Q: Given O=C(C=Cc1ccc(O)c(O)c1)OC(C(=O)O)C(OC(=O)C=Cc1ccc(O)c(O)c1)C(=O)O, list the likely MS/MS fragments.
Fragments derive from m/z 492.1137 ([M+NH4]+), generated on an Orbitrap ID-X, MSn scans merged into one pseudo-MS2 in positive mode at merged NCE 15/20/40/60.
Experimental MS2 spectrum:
<peaks>
89.0385[100] C7H5+
163.0391[81] C9H7O3+
117.0335[36] C8H5O+
135.0441[34] C8H7O2+
145.0285[31] C9H5O2+
63.0229[21] C5H3+
295.0453[13] C13H11O8+
77.0386[7] C6H5+
79.0542[6]
107.0491[5] C7H7O+
95.0492[3] C6H7O+
</peaks>
